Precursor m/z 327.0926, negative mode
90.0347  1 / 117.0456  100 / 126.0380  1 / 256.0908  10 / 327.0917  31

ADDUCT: [M-H]-
FORMULA: C16H16N4O2S
GROUPS: amide, nitrile, benzene ring, thiazole
SMILES: CC(C)c1nc(CNC(=O)C(=O)Nc2ccc(C#N)cc2)cs1
INSTRUMENT: Bruker timsTOF Pro 2
COLLISION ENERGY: 20/40/60 eV combined
CCS: 189.0
